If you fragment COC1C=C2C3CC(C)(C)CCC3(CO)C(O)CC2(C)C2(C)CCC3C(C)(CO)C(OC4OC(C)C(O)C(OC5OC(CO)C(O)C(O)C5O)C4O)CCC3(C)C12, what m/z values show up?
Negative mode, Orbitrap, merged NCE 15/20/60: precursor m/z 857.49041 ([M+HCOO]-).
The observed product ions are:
59.01362;1.00 [C2H3O2-]
71.01368;0.75 [C3H3O2-]
73.02935;0.25 [C3H5O2-]
83.01375;0.15 [C4H3O2-]
85.02939;0.66 [C4H5O2-]
87.00867;0.06 [C3H3O3-]
89.02437;0.16 [C3H5O3-]
95.01382;0.07 [C5H3O2-]
97.02948;0.08 [C5H5O2-]
99.00883;0.07 [C4H3O3-]
99.04519;0.08 [C5H7O2-]
101.02438;0.52 [C4H5O3-]
109.02960;0.10 [C6H5O2-]
113.02448;0.19 [C5H5O3-]
127.04019;0.09 [C6H7O3-]
811.48491;0.28 [C43H71O14-]
